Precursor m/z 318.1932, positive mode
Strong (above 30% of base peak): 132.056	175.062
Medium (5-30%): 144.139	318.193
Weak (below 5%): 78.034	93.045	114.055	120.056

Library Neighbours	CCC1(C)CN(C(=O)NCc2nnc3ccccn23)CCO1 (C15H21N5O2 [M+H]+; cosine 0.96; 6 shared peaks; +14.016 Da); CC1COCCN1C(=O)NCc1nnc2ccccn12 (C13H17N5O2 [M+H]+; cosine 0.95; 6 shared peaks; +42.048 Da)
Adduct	[M+H]+
Formula	C16H23N5O2
Fragments	175.062 C8H7N4O+; 144.139 C8H18NO+; 132.056 C7H6N3+
Smiles	CC(C)CC1COCCN1C(=O)NCc1nnc2ccccn12
Instrument	Bruker timsTOF Pro 2
Collision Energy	stepped 20/40/60 eV
Ccs	178.9
